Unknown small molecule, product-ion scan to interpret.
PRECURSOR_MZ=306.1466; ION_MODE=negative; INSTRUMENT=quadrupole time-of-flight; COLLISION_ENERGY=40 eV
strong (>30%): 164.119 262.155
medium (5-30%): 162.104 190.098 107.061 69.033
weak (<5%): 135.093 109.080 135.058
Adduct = [M-H]-
Formula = C15H21N3O4
Smiles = Cc1nc(C2CCN(C(=O)OCC3CC3)CC2)[nH]c1C(=O)O
